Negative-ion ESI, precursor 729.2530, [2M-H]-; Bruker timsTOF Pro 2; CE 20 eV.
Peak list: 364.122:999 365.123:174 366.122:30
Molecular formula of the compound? C18H23NO5S
Fragment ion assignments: 364.122 C18H22NO5S-
